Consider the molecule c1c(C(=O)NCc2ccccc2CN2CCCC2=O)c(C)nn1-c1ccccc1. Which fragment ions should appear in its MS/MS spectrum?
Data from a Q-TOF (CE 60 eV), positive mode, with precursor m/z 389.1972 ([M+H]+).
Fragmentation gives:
S (> 30 %): m/z 185.0715 [C11H9N2O+]
M (5–30 %): m/z 105.0704 [C8H9+], 116.0502 [C8H6N+], 128.0628 [C10H8+], 142.0533 [C9H6N2+], 144.0450 [C9H6NO+]
W (≤ 5 %): m/z 89.0390 [C7H5+], 130.0670 [C9H8N+]
